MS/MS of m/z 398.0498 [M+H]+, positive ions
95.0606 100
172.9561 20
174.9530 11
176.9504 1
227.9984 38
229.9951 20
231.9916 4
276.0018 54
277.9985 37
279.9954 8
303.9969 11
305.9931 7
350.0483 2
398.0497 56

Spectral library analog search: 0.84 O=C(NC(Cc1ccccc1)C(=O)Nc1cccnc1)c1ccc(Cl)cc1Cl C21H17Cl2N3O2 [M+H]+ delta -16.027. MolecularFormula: C17H17Cl2N3O2S. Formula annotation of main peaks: 303.9969 C12H12Cl2NO2S+; 276.0018 C11H12Cl2NOS+; 227.9984 C10H8Cl2NO+; 172.9561 C7H3Cl2O+; 95.0606 C5H7N2+. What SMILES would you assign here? CSCCC(NC(=O)c1ccc(Cl)cc1Cl)C(=O)Nc1cccnc1. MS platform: Bruker timsTOF Pro 2. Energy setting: 20 eV. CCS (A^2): 197.8.
